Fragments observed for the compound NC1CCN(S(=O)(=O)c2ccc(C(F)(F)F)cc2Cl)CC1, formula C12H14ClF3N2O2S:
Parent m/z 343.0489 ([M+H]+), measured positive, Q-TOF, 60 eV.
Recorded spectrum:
143.0105 : 3,
144.0186 : 11,
178.9872 : 100,
206.9927 : 2
CCS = 173.1
